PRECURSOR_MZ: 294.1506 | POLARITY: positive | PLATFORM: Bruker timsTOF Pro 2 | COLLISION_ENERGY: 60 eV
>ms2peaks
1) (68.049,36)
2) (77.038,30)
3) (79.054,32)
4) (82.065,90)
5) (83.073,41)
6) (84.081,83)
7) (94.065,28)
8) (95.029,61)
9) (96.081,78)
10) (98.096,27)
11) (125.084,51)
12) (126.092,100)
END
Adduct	[M+H]+
Formula	C16H20FNO3
Smiles	C1COCCC12CCN(C(=O)COc1cccc(F)c1)C2
